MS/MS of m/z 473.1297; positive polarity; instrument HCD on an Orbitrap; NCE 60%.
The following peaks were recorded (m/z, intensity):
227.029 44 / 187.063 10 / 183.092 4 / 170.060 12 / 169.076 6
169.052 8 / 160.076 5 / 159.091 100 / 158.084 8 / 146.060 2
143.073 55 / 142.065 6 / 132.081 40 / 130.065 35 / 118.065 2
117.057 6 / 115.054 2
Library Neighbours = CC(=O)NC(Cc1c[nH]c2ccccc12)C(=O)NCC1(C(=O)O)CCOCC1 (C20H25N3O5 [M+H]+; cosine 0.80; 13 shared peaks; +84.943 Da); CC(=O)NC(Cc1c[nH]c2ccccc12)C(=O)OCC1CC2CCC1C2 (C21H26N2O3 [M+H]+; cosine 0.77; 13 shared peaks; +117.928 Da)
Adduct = [M+H]+
Neutral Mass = 472.1222
Candidate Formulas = C22H18F6N2O3 (+0.6 ppm), C22H27ClF2N2OS2 (+0.6 ppm), C26H16N8S (+1.2 ppm), C18H28F3N2O3PS2 (-1.4 ppm); 198 CHNOPSFCl formulas within 5 ppm
Formula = C22H18F6N2O3
Fragments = 227.029 C9H5F6+, 159.091 C10H11N2+, 143.073 C10H9N+
Diagnostic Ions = 159.091 = tryptophan immonium, 130.065 = indolylmethyl (quinolinium)
Groups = ester, amide, benzene ring, indole, trifluoromethyl
Smiles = CC(=O)NC(Cc1c[nH]c2ccccc12)C(=O)OCc1cc(C(F)(F)F)cc(C(F)(F)F)c1
